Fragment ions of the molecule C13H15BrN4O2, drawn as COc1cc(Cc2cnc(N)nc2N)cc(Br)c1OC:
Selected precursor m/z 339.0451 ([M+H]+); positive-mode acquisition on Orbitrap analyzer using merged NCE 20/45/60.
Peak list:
BIG PEAKS (above 30% of base peak): 123.066; 323.014; 339.045
MID-SIZE PEAKS (5-30%): 81.045; 110.058; 187.098; 215.093; 216.100; 244.095; 295.019; 324.021
SMALL PEAKS (below 5%): 294.011
